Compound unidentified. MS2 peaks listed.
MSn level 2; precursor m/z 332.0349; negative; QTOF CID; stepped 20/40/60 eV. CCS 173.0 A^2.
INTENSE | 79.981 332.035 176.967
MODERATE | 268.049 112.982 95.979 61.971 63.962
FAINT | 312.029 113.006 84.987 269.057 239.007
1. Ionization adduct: [M-H]-
2. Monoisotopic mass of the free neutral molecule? 333.0417
3. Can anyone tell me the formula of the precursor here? C12H12F2N3O2S2-
4. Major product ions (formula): 312.029 C12H11FN3O2S2-; 176.967 C3H3N3O2S2-; 95.979 C3N2S-; 79.981 H2NO2S-; 63.962 O2S-; 61.971 NOS-
5. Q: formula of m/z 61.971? NOS-
6. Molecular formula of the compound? C12H13F2N3O2S2
7. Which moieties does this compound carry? aniline nitrogen, sulfonamide, benzene ring, thiazole, aryl fluoride
8. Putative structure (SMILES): CCC(Nc1ncc(S(N)(=O)=O)s1)c1cc(F)ccc1F
